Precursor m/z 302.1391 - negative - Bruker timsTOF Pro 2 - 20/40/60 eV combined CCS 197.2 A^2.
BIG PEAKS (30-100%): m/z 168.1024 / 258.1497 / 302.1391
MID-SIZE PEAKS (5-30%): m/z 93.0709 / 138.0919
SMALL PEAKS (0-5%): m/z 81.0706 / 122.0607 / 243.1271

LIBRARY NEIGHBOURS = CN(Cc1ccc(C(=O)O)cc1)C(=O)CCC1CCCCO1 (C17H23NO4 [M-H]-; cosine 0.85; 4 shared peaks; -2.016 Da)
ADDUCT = [M-H]-
CANDIDATE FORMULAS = C17H21NO4 (-2.2 ppm), C8H20F3N7S (+3.6 ppm), C14H22FNO5 (-6.0 ppm); 24 CHNOPSFCl formulas within 10 ppm
FORMULA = C17H21NO4
PRECURSOR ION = C17H20NO4-
FRAGMENTS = 258.1497 C16H20NO2-, 168.1024 C9H14NO2-, 138.0919 C8H12NO-
SMILES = CN(Cc1ccc(C(=O)O)cc1)C(=O)C1CC12CCOCC2
NAME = 4-[(N-methyl-1-{6-oxaspiro[2.5]octan-1-yl}formamido)methyl]benzoic acid
